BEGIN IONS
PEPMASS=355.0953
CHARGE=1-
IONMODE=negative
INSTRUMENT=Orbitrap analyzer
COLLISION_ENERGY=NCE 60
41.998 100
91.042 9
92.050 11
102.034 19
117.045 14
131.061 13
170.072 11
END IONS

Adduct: [M-H]-
Candidate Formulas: C13H17ClF4N4O (-0.4 ppm), C18H25ClOS2 (-2.7 ppm), C18H17ClN4O2 (-4.0 ppm); 57 CHNOPSFCl formulas within 5 ppm
Formula: C18H17ClN4O2
Fragments: 170.072 C10H8N3-, 102.034 C7H4N-, 41.998 CNO-
Rdbe: 12
Smiles: COc1cc(Cl)cc(C(=O)NCCc2cnn(-c3ccccc3)n2)c1
